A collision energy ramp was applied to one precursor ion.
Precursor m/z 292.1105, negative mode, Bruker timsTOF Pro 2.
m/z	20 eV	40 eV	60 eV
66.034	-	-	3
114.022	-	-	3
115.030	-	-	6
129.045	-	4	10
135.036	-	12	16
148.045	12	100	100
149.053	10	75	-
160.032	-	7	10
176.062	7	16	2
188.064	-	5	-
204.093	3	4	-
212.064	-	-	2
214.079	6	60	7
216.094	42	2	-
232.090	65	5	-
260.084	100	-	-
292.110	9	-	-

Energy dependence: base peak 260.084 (C13H11FN3O2-) at low CE -> 148.045 (C8H5FN2-) at high CE.
ADDUCT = [M-H]-
FORMULA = C14H16FN3O3
SMILES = COC(=O)C1CC(O)CN1Cc1nc2c(F)cccc2[nH]1
